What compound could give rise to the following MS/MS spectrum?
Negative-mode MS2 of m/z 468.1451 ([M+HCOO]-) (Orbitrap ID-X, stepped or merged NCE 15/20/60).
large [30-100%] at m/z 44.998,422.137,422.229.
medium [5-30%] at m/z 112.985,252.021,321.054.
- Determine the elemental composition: C22H22ClN5O2
- SMILES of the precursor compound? Cc1nnc2n1-c1ccc(OC)cc1C(c1ccc(Cl)cc1)=NC2CC(=O)NCC
